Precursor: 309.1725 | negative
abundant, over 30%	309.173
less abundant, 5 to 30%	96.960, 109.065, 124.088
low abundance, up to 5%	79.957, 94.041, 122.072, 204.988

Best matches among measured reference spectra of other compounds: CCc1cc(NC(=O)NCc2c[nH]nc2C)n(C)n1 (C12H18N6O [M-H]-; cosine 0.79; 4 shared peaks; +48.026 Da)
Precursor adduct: [M-H]-
Give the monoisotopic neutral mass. 310.1794
Possible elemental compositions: C18H22N4O (+1.3 ppm), C18H30S2 (+2.8 ppm), C8H23FN10S (-4.6 ppm), C17H27ClN2O (-4.6 ppm); 11 CHNOPSFCl formulas within 5 ppm
Formula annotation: C18H22N4O
Key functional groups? amide, benzene ring, indole, pyrazole
Structure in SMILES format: C(=O)(Nc1cc(CC)nn1C)C(C)c1cn(C)c2ccccc12
Instrument: Orbitrap ID-X, MSn scans merged into one pseudo-MS2
CE: NCE 20/40/45/60 merged
